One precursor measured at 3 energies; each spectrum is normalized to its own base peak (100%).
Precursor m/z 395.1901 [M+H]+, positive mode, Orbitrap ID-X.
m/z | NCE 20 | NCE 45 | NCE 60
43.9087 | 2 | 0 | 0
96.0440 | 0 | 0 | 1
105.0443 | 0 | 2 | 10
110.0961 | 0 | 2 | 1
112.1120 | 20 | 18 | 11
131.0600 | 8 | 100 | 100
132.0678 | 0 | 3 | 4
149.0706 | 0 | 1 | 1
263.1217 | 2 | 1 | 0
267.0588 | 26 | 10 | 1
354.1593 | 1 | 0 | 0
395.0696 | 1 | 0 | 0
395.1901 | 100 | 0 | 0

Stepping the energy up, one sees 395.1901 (C22H27N4OS+) lose its lead to 131.0600 (C8H7N2+).
Which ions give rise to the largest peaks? 267.0588 C15H11N2OS+, 131.0600 C8H7N2+, 112.1120 C7H14N+. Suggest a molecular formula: C22H26N4OS. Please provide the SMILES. CN1CCC(CNC(=O)c2ccccc2SCc2cn3ccccc3n2)CC1.
